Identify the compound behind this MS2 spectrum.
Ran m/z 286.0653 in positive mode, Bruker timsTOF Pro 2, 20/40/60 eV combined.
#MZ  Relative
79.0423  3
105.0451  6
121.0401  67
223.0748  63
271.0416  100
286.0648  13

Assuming [M+H]+, subtracting the adduct gives 286.0653 - 1.0073 = 285.0580 Da for the neutral.
Mass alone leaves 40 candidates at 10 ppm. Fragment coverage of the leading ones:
C14H11N3O2S +2.9 ppm, 100%
C9H12ClN7S +5.9 ppm, 100%
C11H9F2N3O4 +6.7 ppm, 100%
C16H12ClNO2 +8.3 ppm, 100%
Fragment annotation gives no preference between C14H11N3O2S and C9H12ClN7S; C14H11N3O2S is the formula (+2.9 ppm, RDBE 11).
Identify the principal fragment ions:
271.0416 C13H9N3O2S+, loss of a methyl radical (CH3)
223.0748 C13H9N3O+, loss of CH3OS
Substructures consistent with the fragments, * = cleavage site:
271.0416 *S(=O)c1ccc(-c2nc(-c3ccncc3)no2)cc1
223.0748 *c1ccc(-c2nc(-c3ccncc3)no2)cc1
Formula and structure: C14H11N3O2S; CS(=O)c1ccc(-c2nc(-c3ccncc3)no2)cc1
